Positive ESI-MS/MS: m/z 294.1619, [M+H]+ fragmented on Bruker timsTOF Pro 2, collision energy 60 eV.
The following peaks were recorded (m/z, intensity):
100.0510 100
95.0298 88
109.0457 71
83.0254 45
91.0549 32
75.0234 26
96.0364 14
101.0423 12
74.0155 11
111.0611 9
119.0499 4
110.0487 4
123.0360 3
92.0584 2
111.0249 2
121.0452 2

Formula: C15H20FN3O2
Smiles: Cc1nn(C(C)(C)C)c(=O)n1CCOc1ccc(F)cc1
